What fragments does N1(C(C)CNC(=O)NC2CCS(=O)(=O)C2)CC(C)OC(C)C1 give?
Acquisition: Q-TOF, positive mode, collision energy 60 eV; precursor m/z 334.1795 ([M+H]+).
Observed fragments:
m/z 68.049   3 C4H6N+, 70.066   3 C4H8N+, 73.012   3 C3H5S+, 84.044   9 C4H6NO+, 91.022   15 C3H7OS+, 96.080   4 C6H10N+, 98.097   34 C6H12N+, 101.005   8 C4H5OS+, 101.072   5 C4H9N2O+, 116.108   8 C6H14NO+, 119.017   54 C4H7O2S+, 136.043   100 C4H10NO2S+, 138.039   3, 156.138   12 C9H18NO+, 162.025   3, 219.081   7 C8H15N2O3S+.
